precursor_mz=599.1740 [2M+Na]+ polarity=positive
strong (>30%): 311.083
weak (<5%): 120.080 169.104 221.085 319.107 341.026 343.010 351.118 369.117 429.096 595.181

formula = C15H16N2O2S
groups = amide, pyridine, thiophene
smiles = CC1(CNC(=O)c2ccncc2)OCCc2sccc21
instrument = Bruker timsTOF Pro 2
collision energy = 20/40/60 eV combined
ccs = 236.1
